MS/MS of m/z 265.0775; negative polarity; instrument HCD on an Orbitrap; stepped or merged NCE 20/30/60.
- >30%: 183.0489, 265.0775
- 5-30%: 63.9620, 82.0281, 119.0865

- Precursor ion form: [M-H]-
- Neutral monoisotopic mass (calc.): 266.0837
- Candidate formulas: C9H19N2O3PS (-2.3 ppm), C9H8F2N8 (+2.9 ppm), C11H20ClO3P (+3.4 ppm), C11H14N4O2S (+3.9 ppm); 13 CHNOPSFCl formulas within 5 ppm
- Molecular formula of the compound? C11H14N4O2S
- RDBE: 7
- Which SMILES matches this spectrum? c1c(C)cc(C)c(S(=O)(=O)Nc2ncn[nH]2)c1C
